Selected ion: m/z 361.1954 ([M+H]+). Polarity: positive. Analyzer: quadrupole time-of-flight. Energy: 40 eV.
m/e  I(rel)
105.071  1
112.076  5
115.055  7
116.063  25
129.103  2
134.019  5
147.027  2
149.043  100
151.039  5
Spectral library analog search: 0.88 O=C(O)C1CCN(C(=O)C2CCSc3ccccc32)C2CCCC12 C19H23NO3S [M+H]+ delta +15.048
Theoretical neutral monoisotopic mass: 360.1871
Composition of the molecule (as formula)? C20H28N2O2S
Assigned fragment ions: 149.043 C9H9S+, 134.019 C8H6S+, 116.063 C9H8+, 115.055 C9H7+, 112.076 C6H10NO+
Present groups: amide, thioether, benzene ring, piperidine
Resolved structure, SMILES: CC(C)(C)C(=O)N1CCC(C(=O)NC2CCSc3ccccc32)CC1
